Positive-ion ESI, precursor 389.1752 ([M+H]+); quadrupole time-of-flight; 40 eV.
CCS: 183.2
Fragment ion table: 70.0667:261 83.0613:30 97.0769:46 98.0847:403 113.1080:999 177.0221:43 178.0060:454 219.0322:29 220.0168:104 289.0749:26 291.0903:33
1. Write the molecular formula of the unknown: C20H25ClN4O2
2. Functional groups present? amide; tertiary amine; benzene ring; piperazine; aryl chloride
3. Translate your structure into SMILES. Cc1onc(-c2cccc(Cl)c2)c1C(=O)N1CC(CN2CCN(C)CC2)C1
